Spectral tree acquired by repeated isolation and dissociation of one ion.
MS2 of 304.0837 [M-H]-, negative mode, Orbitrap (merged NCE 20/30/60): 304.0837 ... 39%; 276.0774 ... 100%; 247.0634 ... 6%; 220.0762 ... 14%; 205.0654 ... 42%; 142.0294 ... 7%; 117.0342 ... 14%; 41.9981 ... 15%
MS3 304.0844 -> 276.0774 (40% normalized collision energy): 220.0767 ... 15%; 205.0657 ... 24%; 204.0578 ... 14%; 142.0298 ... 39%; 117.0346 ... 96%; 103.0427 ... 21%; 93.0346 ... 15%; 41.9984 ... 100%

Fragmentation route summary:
C16H10N5O2- -(N2)-> C16H10N3O2-
Formula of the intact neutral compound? C16H11N5O2. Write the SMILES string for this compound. O=C(Nc1cccc(-c2nn[nH]n2)c1)c1cc2ccccc2o1.
